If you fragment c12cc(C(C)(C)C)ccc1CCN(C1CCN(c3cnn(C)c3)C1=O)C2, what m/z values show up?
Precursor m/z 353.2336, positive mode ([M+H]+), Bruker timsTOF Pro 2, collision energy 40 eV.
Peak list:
    110.072   44% C5H8N3+
    160.113   14% C11H14N+
    164.082   100% C8H10N3O+
    165.114   17% C8H13N4+
    174.128   22% C12H16N+
    189.152   11% C13H19N+
    193.109   57% C9H13N4O+
    216.175   88% C15H22N+
CCS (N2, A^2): 198.0
